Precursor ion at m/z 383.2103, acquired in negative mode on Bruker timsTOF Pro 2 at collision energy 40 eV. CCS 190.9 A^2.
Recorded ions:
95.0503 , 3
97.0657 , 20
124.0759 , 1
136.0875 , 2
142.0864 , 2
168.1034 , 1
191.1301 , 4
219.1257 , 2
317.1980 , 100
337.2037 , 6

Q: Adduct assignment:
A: [M+HCOO]-
Q: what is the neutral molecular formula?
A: C17H27FN4O2
Q: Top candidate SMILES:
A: Cn1ccnc1CN1CC(F)CC1CNC(=O)C1(O)CCCCC1
